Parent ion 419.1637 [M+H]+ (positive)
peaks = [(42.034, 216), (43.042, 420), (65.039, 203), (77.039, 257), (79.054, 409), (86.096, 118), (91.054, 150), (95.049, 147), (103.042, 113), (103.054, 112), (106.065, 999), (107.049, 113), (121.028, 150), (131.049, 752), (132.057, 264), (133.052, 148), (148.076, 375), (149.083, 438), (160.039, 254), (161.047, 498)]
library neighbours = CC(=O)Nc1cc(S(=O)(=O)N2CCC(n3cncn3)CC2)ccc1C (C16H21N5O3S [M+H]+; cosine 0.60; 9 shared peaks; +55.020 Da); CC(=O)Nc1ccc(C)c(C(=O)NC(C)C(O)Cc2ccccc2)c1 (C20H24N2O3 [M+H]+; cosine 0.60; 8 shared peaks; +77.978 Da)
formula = C21H26N2O5S
fragments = 149.083 C9H11NO+, 131.049 C9H7O+, 106.065 C7H8N+
diagnostic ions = 91.054 = benzyl/tropylium; 77.039 = phenyl
groups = methoxy, tertiary amine, sulfonamide, benzene ring, piperidine
smiles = C1Oc2ccc(S(=O)(=O)NCC(c3ccccc3OC)N3CCCCC3)cc2O1
instrument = Orbitrap ID-X, MSn scans merged into one pseudo-MS2
collision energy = merged NCE 20/30/40/60
